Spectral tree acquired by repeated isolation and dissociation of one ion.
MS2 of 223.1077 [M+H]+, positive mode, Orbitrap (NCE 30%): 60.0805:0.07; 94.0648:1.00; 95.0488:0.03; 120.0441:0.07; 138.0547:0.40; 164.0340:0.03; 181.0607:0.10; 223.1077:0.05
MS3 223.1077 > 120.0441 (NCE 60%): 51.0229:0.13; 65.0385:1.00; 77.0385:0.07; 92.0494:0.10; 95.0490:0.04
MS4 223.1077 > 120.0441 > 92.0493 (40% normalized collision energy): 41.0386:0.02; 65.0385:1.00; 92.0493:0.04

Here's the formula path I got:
C11H15N2O3+ -(C4H9NO2)-> C7H6NO+ -(CO)-> C6H6N+
- MolecularFormula: C11H14N2O3
- Enter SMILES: CC(C)NC(=O)Nc1ccc(C(=O)O)cc1
